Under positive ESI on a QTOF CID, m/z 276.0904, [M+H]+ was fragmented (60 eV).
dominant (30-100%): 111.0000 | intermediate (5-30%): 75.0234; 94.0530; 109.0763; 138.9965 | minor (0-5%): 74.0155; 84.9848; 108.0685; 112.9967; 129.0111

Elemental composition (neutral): C14H14ClN3O. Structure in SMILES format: Cn1cnc2c1CCN(C(=O)c1cccc(Cl)c1)C2. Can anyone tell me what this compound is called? 5-(3-chlorobenzoyl)-1-methyl-1H,4H,5H,6H,7H-imidazo[4,5-c]pyridine.
